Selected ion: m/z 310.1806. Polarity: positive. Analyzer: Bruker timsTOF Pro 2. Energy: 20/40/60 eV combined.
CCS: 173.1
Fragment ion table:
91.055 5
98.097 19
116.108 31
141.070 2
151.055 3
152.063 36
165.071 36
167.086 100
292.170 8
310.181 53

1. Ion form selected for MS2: [M+H]+
2. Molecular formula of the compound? C20H23NO2
3. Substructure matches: amide; alcohol; benzene ring
4. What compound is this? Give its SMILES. O=C(C(c1ccccc1)c1ccccc1)N1CCCC(O)CC1
5. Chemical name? 1-(4-hydroxyazepan-1-yl)-2,2-diphenylethan-1-one
